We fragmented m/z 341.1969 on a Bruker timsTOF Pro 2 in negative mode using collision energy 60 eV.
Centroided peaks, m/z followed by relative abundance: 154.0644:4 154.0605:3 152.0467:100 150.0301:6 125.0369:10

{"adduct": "[M-H]-", "formula": "C19H26N4O2", "smiles": "CN(CC1CCCCN1Cc1ccccc1)c1cc(=O)n(C)c(=O)[nH]1"}
